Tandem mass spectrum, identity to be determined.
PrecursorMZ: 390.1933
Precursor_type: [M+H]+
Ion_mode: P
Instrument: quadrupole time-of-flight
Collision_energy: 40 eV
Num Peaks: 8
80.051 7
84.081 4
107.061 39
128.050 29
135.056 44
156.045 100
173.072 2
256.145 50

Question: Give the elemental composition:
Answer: C22H23N5O2
Question: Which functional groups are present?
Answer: amide; benzene ring; pyridine; pyrrolidine; imidazole
Question: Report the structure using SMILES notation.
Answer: C1(NC(=O)C2CC2c2c[nH]cn2)CCN(C(=O)c2cncc3ccccc23)C1C
